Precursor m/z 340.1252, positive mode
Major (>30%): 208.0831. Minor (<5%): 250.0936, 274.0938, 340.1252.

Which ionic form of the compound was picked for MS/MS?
[M+H]+
Computed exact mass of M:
339.1179
Which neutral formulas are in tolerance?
C13H17N5O6 (+0.1 ppm), C11H19F2N5O3S (+0.8 ppm), C13H23ClFN3O2S (-1.3 ppm); 32 CHNOPSFCl formulas within 5 ppm
Assigned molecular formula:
C13H17N5O6
Fragment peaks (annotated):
208.0831 C8H10N5O2+
Translate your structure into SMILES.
C=CCn1c(=O)n(C2OC(CO)C(O)C2O)c2[nH]c(N)nc(=O)c21
Which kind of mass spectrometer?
Orbitrap ID-X
Energy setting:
15% (normalized)
